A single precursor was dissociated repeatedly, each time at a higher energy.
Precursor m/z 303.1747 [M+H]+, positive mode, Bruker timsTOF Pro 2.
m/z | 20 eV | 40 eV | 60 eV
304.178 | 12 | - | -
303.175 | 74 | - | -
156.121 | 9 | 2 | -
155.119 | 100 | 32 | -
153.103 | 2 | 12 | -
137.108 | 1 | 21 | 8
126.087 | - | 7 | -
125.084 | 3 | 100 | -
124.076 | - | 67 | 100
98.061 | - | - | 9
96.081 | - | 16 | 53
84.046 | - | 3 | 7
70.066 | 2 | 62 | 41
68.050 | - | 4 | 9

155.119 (C8H15N2O+) rules the low-energy spectrum, and 124.076 (C7H10NO+) rules the high-energy one.
{"formula": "C14H26N2O3S", "smiles": "C=CCN1CCC(N(C)S(=O)(=O)CCC(C)(C)C)C1=O"}
